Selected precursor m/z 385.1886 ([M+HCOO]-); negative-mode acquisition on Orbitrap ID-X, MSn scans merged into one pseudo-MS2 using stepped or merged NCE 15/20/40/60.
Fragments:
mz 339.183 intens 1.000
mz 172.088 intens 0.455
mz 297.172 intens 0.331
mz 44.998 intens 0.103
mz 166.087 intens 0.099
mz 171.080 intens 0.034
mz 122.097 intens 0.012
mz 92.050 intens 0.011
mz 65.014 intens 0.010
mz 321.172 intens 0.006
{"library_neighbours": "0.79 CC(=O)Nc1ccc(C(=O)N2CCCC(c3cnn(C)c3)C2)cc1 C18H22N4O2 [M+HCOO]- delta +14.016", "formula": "C19H24N4O2", "rdbe": "10", "smiles": "CC(=O)NC1(C(=O)Nc2cc(C)n(-c3ccccc3)n2)CCCCC1", "name": "1-acetamido-N-(5-methyl-1-phenyl-1H-pyrazol-3-yl)cyclohexane-1-carboxamide"}
